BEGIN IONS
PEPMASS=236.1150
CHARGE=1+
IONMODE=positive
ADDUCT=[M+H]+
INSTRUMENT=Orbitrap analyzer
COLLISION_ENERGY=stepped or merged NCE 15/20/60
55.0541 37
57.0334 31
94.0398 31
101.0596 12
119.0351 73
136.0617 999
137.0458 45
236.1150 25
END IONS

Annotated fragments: 136.0617 C5H6N5+; 119.0351 C5H3N4+; 57.0334 C3H5O+; 55.0541 C4H7+
Are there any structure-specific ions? 136.0617 = protonated adenine
Which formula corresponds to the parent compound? C10H13N5O2
Functional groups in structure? alcohol, imidazole, pyrimidine
Inferred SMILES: n1cn(C2CCC(CO)O2)c2ncnc(N)c12
Putative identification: 2',3'-Dideoxyadenosine
